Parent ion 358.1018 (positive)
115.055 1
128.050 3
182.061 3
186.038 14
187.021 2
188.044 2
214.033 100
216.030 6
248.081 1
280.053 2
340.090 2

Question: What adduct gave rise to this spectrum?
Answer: [M+H]+
Question: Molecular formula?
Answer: C21H15N3OS
Question: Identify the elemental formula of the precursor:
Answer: C21H16N3OS+
Question: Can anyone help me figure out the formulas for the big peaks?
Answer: 214.033 C12H8NOS+, 186.038 C11H8NS+
Question: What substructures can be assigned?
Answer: amide; benzene ring; pyridine
Question: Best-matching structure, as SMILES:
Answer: O=C(Nc1ccc2ccccc2n1)c1cccnc1Sc1ccccc1
Question: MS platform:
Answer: Bruker timsTOF Pro 2
Question: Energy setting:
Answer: 40 eV
Question: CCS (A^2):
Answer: 183.9
